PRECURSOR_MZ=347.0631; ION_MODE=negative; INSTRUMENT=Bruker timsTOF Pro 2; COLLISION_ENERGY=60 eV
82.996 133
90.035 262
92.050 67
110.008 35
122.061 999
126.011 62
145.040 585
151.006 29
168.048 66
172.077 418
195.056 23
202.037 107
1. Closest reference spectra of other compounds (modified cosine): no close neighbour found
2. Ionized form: [M-H]-
3. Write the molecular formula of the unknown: C17H17ClN2O2S
4. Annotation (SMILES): CC1CC1C(=O)Nc1ccc(Cl)c(C(=O)NCc2cccs2)c1
5. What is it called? 2-chloro-5-(2-methylcyclopropaneamido)-N-[(thiophen-2-yl)methyl]benzamide
